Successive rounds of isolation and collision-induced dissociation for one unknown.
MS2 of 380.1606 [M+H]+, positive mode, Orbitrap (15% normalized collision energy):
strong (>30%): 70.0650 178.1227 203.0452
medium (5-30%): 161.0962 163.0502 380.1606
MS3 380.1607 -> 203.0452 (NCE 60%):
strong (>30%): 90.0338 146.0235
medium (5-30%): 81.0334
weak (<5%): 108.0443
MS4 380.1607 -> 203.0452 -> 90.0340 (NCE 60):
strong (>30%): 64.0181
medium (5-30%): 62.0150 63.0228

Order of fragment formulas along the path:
C21H22N3O4+ -(C11H15NO)-> C10H7N2O3+ -(C4H3NO3)-> C6H4N+
formula	C21H21N3O4
smiles	COc1ccc(C2CCCN2C(=O)Cn2c(=O)[nH]c3ccccc3c2=O)cc1
